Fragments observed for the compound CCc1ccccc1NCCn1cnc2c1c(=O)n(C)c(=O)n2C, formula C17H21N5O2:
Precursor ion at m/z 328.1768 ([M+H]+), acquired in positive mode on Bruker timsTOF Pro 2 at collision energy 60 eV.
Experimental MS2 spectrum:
```
93.045, 25
94.041, 23
95.061, 97
106.066, 49 "C7H8N+"
107.061, 25
118.065, 100 "C8H8N+"
119.073, 96 "C8H9N+"
120.056, 58
120.080, 24 "C8H10N+"
122.071, 56
123.056, 28
134.072, 63
147.067, 31 "C7H7N4+"
148.075, 30
163.098, 25 "C8H11N4+"
207.088, 41 "C9H11N4O2+"
```
Ion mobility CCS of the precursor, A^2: 178.7
